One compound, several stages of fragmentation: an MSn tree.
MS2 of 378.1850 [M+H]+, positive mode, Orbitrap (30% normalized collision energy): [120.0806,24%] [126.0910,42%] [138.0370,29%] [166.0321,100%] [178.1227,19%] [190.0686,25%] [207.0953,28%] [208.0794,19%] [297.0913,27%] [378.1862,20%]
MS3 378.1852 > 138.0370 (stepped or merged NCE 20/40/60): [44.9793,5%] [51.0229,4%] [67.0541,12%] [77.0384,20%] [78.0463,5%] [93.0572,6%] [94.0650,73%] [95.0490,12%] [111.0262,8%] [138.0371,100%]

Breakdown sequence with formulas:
C19H28N3O3S+ -(C12H20N2O3)-> C7H8NS+
FORMULA: C19H27N3O3S
SMILES: C(C)CCN1N=C(C(=O)N2CCCCCC2)S(=O)(=O)c2ccc(C)cc21
NAME: 1-AZEPANYL(1-BUTYL-7-METHYL-4,4-DIOXIDO-1H-4,1,2-BENZOTHIADIAZIN-3-YL)METHANONE
